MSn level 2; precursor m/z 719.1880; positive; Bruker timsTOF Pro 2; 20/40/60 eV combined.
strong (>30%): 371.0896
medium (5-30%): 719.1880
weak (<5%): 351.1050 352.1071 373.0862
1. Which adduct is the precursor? [2M+Na]+
2. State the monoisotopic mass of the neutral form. 348.0989
3. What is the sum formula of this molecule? C16H17ClN4O3
